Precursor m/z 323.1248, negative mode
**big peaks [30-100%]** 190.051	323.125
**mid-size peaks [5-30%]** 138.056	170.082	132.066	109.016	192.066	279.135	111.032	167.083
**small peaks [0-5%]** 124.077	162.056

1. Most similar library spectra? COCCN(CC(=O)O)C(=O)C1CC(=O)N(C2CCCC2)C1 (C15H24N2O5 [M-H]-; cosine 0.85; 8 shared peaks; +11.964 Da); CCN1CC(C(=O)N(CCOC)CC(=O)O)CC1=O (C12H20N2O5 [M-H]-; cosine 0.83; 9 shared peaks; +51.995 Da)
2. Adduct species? [M-H]-
3. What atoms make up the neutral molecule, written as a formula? C15H20N2O6
4. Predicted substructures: carboxylic acid, amide, lactam, methoxy, furan
5. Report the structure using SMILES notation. COCCN(CC(=O)O)C(=O)C1CC(=O)N(Cc2ccco2)C1
6. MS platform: Bruker timsTOF Pro 2
7. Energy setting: stepped 20/40/60 eV
8. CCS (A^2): 180.3
